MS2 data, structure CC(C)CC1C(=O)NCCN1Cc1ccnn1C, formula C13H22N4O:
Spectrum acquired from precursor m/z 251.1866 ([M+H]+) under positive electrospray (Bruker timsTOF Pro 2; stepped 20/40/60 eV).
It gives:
strong (>30%): 95.061 [C5H7N2+]
medium (5-30%): 85.077 [C4H9N2+] 113.071 [C5H9N2O+] 141.139 [C8H17N2+] 223.192 [C12H23N4+]
weak (<5%): 83.061 [C4H7N2+] 251.188 [C13H23N4O+]
CCS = 161.9
